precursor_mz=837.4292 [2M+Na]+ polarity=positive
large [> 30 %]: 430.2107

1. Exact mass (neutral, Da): 407.2209
2. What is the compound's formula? C24H29N3O3
3. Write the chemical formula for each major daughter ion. 430.2107 C24H29N3NaO3+
4. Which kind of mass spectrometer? Bruker timsTOF Pro 2
5. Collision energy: 40 eV
6. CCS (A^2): 288.6
